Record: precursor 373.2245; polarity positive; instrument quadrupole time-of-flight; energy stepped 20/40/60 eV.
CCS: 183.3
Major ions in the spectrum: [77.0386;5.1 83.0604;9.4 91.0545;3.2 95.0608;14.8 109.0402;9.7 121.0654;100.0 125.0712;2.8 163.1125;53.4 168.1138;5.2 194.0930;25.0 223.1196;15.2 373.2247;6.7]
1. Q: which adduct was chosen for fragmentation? [M+H]+
2. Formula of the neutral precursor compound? C20H28N4O3
3. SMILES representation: CCCOc1ccc(CNC(=O)N2CCOC(c3cnn(C)c3)C2)c(C)c1
